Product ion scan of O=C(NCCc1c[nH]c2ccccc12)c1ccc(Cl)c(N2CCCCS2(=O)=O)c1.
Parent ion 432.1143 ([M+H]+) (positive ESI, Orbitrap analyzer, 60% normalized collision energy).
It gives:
117.0695 (77), 143.0726 (56, C10H9N+), 144.0803 (999, C10H10N+), 156.0207 (20, C7H7ClNO+), 180.0572 (35, C10H11ClN+), 272.0142 (117, C11H11ClNO3S+)
